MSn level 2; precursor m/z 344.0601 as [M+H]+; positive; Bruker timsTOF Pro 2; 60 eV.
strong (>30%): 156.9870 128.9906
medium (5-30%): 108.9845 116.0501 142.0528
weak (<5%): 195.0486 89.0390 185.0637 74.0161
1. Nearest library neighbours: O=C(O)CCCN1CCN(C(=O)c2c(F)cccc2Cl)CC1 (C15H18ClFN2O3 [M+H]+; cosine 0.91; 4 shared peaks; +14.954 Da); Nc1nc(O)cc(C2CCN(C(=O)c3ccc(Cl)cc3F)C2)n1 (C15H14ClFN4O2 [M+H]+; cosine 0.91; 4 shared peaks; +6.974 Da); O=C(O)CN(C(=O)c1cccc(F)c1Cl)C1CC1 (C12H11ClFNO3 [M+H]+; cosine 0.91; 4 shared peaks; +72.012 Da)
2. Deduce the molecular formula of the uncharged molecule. C17H11ClFN3O2
3. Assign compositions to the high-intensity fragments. 195.0486 C13H6FN+, 185.0637 C12H8FN+, 156.9870 C7H3ClFO+, 128.9906 C6H3ClF+, 108.9845 C6H2Cl+
4. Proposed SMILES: c1(NC(=O)c2cc(Cl)ccc2F)cccc(Oc2cccnn2)c1
